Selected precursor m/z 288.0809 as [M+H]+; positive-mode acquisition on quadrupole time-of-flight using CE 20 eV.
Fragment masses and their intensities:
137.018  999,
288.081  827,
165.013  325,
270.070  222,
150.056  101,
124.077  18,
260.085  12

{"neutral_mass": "287.0728", "precursor_ion": "C14H14N3O2S+", "fragments": "270.070 C14H12N3OS+; 165.013 C7H5N2OS+; 150.056 C8H8NO2+; 137.018 C6H5N2S+", "neutral_losses": "H2O (water) to 270.070", "formula": "C14H13N3O2S", "groups": "amide; methoxy; benzene ring; imidazole; thiazole", "smiles": "COc1cccc(NC(=O)Cc2cn3ccsc3n2)c1"}
